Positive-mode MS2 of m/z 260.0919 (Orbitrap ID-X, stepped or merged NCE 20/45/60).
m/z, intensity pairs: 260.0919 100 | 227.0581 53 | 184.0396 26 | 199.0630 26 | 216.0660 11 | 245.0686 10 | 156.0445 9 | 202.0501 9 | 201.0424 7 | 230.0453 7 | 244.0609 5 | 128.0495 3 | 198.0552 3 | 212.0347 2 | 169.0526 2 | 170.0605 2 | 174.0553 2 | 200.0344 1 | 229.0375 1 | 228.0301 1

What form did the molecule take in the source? [M+H]+. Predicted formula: C14H13NO4. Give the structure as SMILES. COc1ccc2c(OC)c3ccoc3nc2c1OC. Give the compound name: Skimmianine.
